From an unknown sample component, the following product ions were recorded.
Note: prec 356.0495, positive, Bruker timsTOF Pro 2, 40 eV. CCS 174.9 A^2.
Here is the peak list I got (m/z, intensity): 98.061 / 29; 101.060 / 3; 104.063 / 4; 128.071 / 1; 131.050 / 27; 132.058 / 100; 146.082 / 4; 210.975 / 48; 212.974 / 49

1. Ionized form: [M+H]+
2. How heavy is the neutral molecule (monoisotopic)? 355.0419
3. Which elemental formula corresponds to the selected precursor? C15H19BrNO4+
4. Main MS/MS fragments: 210.975 C9H8BrO+, 132.058 C9H8O+, 98.061 C5H8NO+
5. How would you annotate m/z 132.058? C9H8O+
6. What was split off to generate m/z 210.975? C6H11NO3
7. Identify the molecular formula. C15H18BrNO4
8. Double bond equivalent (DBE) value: 7
9. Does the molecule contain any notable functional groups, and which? amide, alcohol, benzene ring, aryl bromide
10. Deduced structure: O=C(NC1CCOc2c(Br)cccc21)C1(O)CCOCC1
11. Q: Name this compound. N-(8-bromo-3,4-dihydro-2H-1-benzopyran-4-yl)-4-hydroxyoxane-4-carboxamide
